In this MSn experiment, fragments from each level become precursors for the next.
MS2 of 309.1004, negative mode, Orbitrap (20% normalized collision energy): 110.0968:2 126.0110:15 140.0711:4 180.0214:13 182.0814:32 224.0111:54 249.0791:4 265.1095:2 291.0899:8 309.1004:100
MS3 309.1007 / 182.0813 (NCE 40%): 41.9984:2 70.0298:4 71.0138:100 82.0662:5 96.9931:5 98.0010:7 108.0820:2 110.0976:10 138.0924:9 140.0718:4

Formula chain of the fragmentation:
C15H18ClN2O3-, minus C6H6ClN gives C9H12NO3-
Adduct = [M-H]-
Formula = C15H19ClN2O3
Smiles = O=C(CC(NC1CCCC1)C(=O)O)Nc1cccc(Cl)c1
Name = 4-(3-chloroanilino)-2-(cyclopentylamino)-4-oxobutanoic acid
